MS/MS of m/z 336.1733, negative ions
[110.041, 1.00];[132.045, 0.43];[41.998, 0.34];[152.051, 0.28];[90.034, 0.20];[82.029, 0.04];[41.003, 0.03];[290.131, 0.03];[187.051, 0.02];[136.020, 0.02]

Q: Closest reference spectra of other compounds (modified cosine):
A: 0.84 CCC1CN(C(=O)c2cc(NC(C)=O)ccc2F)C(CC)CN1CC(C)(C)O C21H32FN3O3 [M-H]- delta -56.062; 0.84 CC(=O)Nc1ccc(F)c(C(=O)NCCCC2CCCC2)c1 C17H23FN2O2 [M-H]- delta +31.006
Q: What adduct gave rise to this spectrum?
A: [M-H]-
Q: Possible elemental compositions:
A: C18H28NO3P (-0.3 ppm), C19H28ClNO2 (-0.8 ppm), C17H24FN3O3 (+1.2 ppm), C14H25F2N3O4 (-2.2 ppm); 14 CHNOPSFCl formulas within 5 ppm
Q: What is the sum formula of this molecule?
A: C17H24FN3O3
Q: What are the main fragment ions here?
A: 290.131 C15H17FN3O2-; 132.045 C8H6NO-; 110.041 C6H5FN-; 90.034 C6H4N-; 82.029 C4H4NO-; 41.998 CNO-; 41.003 C2HO-
Q: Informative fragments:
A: 41.998 = cyanate
Q: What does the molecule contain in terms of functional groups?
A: amide, alcohol, tertiary amine, benzene ring, piperazine, aryl fluoride
Q: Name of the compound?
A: N-{4-fluoro-3-[4-(1-hydroxybutan-2-yl)piperazine-1-carbonyl]phenyl}acetamide
Q: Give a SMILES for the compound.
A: CCC(CO)N1CCN(C(=O)c2cc(NC(C)=O)ccc2F)CC1
Q: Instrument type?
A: Orbitrap ID-X
Q: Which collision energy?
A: NCE 60%
